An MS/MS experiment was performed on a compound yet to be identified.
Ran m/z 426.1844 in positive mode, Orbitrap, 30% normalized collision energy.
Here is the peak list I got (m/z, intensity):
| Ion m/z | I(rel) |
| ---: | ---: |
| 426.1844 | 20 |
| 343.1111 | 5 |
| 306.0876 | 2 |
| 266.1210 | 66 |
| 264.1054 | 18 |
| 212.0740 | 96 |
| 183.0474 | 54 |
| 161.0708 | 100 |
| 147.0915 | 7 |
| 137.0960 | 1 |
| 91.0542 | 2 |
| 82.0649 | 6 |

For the [M+H]+ case the neutral comes to 426.1844 - 1.0073 = 425.1771 Da.
Mass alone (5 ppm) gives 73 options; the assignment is C23H27N3O3S, error -0.4 ppm, RDBE 12.
Interpreting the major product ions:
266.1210 C14H20NO2S+, loss of C9H8N2O
264.1054 C14H18NO2S+, loss of C9H10N2O
212.0740 C10H14NO2S+, loss of C13H14N2O
183.0474 C9H11O2S+, loss of C14H17N3O
161.0708 C9H9N2O+, loss of C14H19NO2S
147.0915 C9H11N2+, loss of C14H17NO3S
82.0649 C5H8N+, loss of C18H20N2O3S
Explained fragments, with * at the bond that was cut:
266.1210 *C1CCN(S(=O)(=O)c2ccc(CCC)cc2)CC1
264.1054 *C1CCN(S(=O)(=O)c2ccc(CCC)cc2)CC1
183.0474 *S(=O)(=O)c1ccc(CCC)cc1
161.0708 *n1cnc2c(C)cccc2c1=O
Record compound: 8-METHYL-3-[1-(4-PROPYLBENZENESULFONYL)PIPERIDIN-4-YL]-3,4-DIHYDROQUINAZOLIN-4-ONE [C23H27N3O3S] CCCc1ccc(S(=O)(=O)N2CCC(n3cnc4c(C)cccc4c3=O)CC2)cc1
